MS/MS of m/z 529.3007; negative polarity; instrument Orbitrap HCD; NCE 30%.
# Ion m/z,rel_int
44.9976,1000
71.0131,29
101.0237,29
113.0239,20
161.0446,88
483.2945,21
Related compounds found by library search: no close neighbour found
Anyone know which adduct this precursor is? [M+HCOO]-
Candidate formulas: C19H41FN6O7 (+0.9 ppm), C25H47F3OS2 (+0.9 ppm), C27H43ClF2N2O (-1.4 ppm), C26H44O8 (-2.3 ppm); 50 CHNOPSFCl formulas within 5 ppm
Which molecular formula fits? C26H44O8
Fragment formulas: 161.0446 C6H9O5-, 44.9976 CHO2-
What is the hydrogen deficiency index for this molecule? 5
Key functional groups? alcohol, glycoside
Annotated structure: CC1(C(O)CO)C=C2CCC3C(C)(C)C(OC4OC(CO)C(O)C(O)C4O)CCC3(C)C2CC1
Proposed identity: Darutoside
Taxonomic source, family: Asteraceae
